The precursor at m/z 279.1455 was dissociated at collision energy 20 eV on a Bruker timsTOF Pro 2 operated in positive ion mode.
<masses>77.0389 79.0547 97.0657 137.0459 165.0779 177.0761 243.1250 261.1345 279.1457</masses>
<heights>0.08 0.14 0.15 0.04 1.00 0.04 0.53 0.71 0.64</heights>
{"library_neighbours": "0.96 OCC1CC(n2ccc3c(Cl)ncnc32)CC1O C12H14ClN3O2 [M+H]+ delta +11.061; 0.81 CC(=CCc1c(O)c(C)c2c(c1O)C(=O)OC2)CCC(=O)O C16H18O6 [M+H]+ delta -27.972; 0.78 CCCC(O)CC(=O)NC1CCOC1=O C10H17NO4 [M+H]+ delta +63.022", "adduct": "[M+H]+", "candidate_formulas": "C13H18N4O3 (+1.2 ppm), C12H22O7 (+6.0 ppm), C13H21ClF2N2 (+7.5 ppm), C11H15FN8 (-7.7 ppm); 13 CHNOPSFCl formulas within 10 ppm", "formula": "C13H18N4O3", "precursor_ion": "C13H19N4O3+", "fragments": "261.1345 C13H17N4O2+; 243.1250 C13H15N4O+; 165.0779 C7H9N4O+; 97.0657 C6H9O+; 79.0547 C6H7+", "smiles": "n1(CC)ncc2c(=O)n(CC(O)C3(O)CCC3)cnc21", "name": "1-ethyl-5-[2-hydroxy-2-(1-hydroxycyclobutyl)ethyl]-1H,4H,5H-pyrazolo[3,4-d]pyrimidin-4-one"}
